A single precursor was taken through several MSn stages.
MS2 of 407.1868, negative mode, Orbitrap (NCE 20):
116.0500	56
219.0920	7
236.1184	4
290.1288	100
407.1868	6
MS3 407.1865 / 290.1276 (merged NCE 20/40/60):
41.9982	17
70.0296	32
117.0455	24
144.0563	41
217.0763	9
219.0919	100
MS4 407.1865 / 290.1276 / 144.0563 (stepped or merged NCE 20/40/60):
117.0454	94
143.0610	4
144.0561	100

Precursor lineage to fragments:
C26H23N4O-, minus C8H7N gives C18H16N3O-, minus C10H10O gives C8H6N3-
Which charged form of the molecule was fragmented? [M-H]-
What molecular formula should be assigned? C26H24N4O
Please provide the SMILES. O=C(CCn1ccc2ccccc21)NC(Cc1ccccc1)c1nc2ccccc2[nH]1
